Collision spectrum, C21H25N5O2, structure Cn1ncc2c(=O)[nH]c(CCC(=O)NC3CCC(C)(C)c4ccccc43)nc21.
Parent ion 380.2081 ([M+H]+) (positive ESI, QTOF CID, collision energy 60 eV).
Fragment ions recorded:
+++ [>30%]:
117.070 177.078
++ [5-30%]:
115.055 124.051 91.055 159.067 131.086 205.073 159.117 129.071 130.078
+ [<5%]:
144.094
CCS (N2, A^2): 200.6
